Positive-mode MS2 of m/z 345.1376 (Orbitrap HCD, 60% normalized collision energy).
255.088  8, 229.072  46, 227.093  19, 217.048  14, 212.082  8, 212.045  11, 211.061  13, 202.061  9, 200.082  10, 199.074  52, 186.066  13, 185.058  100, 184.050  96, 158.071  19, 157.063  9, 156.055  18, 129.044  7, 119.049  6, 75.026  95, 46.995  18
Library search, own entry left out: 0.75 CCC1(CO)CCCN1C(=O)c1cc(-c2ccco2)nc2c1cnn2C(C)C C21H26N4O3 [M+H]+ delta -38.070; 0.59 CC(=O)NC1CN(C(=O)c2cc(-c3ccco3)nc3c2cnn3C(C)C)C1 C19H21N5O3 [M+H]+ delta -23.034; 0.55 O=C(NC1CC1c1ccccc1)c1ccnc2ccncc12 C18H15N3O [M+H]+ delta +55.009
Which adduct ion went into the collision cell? [M+H]+
Formulas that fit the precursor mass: C17H20N4O2S (-1.1 ppm), C14H18F2N4O4 (+2.1 ppm), C11H26Cl2N6S (-3.9 ppm); 32 CHNOPSFCl formulas within 5 ppm
Molecular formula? C17H20N4O2S
What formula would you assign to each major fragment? 229.072 C11H9N4O2+; 199.074 C11H9N3O+; 185.058 C10H7N3O+; 184.050 C10H6N3O+; 75.026 C3H7S+
Resolved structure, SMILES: CSCCNC(=O)c1cc(-c2ccco2)nc2c1cnn2C(C)C
